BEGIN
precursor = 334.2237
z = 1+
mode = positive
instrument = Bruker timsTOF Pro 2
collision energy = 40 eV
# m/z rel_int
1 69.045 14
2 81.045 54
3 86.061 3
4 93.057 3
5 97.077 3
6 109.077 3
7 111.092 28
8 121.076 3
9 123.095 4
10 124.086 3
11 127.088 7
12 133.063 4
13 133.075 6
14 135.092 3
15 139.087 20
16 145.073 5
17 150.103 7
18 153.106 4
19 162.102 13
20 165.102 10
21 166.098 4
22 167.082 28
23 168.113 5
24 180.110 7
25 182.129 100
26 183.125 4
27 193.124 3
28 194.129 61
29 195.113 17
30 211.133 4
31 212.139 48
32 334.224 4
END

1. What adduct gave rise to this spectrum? [M+H]+
2. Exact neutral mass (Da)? 333.2165
3. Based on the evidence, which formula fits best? C17H27N5O2
4. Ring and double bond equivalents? 7
5. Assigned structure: COCCn1cc(C2OCCC2NCc2cncn2C(C)C)cn1
